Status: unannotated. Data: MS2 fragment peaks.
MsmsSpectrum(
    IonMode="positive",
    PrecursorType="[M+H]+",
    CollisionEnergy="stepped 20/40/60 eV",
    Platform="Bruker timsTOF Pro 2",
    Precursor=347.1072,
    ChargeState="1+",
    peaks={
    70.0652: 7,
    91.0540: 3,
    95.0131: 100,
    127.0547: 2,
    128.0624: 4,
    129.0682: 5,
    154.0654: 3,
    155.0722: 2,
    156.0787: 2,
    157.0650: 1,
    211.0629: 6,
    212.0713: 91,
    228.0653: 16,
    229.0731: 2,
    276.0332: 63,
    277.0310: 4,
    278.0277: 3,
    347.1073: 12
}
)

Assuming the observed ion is [M+H]+, M is 347.1072 - 1.0073 = 346.0999 Da.
Of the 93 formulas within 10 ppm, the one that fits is C17H18N2O4S (+3.5 ppm, RDBE 10).
The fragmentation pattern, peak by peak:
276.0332 C13H10NO4S+, loss of pyrrolidine (C4H9N)
212.0713 C13H10NO2+, loss of C4H9NO2S
211.0629 C13H9NO2+, loss of C4H10NO2S
95.0131 C5H3O2+, loss of C12H16N2O2S
70.0652 C4H8N+, loss of C13H11NO4S; pyrrolinium (proline/pyrrolidine immonium)
Substructures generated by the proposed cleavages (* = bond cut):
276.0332 *S(=O)(=O)c1ccc2c(c1)CCN2C(=O)c1ccco1
212.0713 *c1ccc2c(c1)CCN2C(=O)c1ccco1
211.0629 *c1ccc2c(c1)CCN2C(=O)c1ccco1
95.0131 *C(=O)c1ccco1
Identified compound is 1-(furan-2-carbonyl)-5-(pyrrolidine-1-sulfonyl)-2,3-dihydro-1H-indole; C17H18N2O4S; O=C(c1ccco1)N1CCc2cc(S(=O)(=O)N3CCCC3)ccc21
